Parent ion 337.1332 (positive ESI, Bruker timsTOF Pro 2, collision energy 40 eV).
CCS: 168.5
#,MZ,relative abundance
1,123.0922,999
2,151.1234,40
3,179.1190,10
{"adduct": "[M+H]+", "formula": "C15H20N4O3S", "precursor_ion": "C15H21N4O3S+", "smiles": "Cc1nn(C)c(C)c1CC(C)C(=O)NCc1nc(C(=O)O)cs1", "name": "2-({2-[(1,3,5-trimethyl-1H-pyrazol-4-yl)methyl]propanamido}methyl)-1,3-thiazole-4-carboxylic acid"}
